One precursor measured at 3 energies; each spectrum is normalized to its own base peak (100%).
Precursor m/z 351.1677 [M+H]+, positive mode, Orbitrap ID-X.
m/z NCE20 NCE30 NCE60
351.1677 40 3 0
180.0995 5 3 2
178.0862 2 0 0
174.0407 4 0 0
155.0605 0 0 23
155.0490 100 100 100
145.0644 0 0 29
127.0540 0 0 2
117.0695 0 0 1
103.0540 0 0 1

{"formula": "C19H21F3N2O", "smiles": "O=C(NCC1CCN(CC(F)(F)F)CC1)c1cccc2ccccc12"}
